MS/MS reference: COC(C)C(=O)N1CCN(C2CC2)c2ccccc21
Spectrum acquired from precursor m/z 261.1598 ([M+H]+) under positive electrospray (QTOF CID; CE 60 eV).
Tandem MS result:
**s [above 30% of base peak]** 77.038 [C6H5+],91.054,117.057 [C8H7N+],130.065 [C9H8N+],131.061 [C8H7N2+],132.069 [C8H8N2+],133.076 [C8H9N2+],144.081 [C10H10N+],145.076 [C9H9N2+],157.076 [C10H9N2+],159.092 [C10H11N2+],171.091 [C11H11N2+]
Collision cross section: 157.0
